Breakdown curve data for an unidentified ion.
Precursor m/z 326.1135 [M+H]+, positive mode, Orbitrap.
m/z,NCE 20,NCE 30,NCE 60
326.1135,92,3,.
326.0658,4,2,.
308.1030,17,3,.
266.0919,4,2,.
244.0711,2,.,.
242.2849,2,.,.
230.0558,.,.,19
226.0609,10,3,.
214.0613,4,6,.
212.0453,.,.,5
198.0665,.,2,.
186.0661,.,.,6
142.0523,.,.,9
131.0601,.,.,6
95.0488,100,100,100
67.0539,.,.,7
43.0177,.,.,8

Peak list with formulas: 308.1030 C17H14N3O3+; 230.0558 C11H8N3O3+; 226.0609 C12H8N3O2+; 95.0488 C6H7O+
Chemical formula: C17H15N3O4
What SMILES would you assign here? Cc1ccc(CC(=O)Nc2cccc(-n3ccc(C(=O)O)n3)c2)o1
